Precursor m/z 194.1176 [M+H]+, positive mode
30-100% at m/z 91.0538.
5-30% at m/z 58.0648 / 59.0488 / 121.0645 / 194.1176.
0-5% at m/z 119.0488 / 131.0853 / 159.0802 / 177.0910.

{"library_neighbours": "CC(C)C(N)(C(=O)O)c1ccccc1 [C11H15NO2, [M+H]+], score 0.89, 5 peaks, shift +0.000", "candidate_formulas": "C11H15NO2 (+0.2 ppm), C6H16ClN5 (+4.7 ppm)", "formula": "C11H15NO2", "fragments": "159.0802 C11H11O+, 131.0853 C10H11+, 91.0538 C7H7+, 59.0488 C3H7O+, 58.0648 C3H8N+", "diagnostic_ions": "91.0538 = benzyl/tropylium", "smiles": "CC(C)(C(=O)O)C(N)c1ccccc1", "instrument": "Orbitrap ID-X", "collision_energy": "NCE 20%"}
